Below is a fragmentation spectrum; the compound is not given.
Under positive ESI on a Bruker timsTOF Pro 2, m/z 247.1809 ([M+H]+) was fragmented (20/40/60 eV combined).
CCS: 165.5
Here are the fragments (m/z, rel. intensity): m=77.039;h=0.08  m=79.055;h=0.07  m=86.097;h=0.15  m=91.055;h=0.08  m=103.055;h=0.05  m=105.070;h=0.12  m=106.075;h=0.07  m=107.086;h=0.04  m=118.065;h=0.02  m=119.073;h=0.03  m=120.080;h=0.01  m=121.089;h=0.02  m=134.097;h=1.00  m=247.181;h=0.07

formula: C15H22N2O
smiles: Cc1cc(C)cc(NCC(=O)N2CCCCC2)c1
